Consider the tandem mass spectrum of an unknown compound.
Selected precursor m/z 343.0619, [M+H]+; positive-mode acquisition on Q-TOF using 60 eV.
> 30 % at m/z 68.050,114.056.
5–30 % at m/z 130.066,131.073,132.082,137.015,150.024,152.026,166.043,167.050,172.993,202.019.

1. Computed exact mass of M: 342.0538
2. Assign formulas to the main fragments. 202.019 C9H10Cl2N+, 172.993 C8H7Cl2+, 137.015 C8H6Cl+, 114.056 C5H8NO2+, 68.050 C4H6N+
3. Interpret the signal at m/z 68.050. C4H6N+
4. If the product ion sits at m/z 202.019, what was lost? C6H7NO3
5. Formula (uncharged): C15H16Cl2N2O3
6. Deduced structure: O=C(O)C1CCC(C(=O)N2CCc3ccc(Cl)c(Cl)c3C2)N1
7. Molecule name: (2S,5R)-5-(7,8-dichloro-1,2,3,4-tetrahydroisoquinoline-2-carbonyl)pyrrolidine-2-carboxylic acid
